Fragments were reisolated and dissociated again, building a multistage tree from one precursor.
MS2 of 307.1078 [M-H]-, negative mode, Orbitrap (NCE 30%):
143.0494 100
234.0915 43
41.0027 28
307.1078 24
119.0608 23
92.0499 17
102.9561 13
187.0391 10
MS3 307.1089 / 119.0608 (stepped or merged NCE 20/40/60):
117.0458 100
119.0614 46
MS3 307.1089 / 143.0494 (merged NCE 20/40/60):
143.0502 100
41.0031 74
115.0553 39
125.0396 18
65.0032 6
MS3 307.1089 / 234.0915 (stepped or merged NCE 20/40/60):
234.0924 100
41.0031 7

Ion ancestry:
C18H15N2O3-, minus C11H8O3 gives C7H7N2-
C18H15N2O3-, minus C8H8N2O2 gives C10H7O-
{"formula": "C18H16N2O3", "smiles": "O=C(O)c1cccc(-c2ccc(CNCc3cccnc3)o2)c1"}
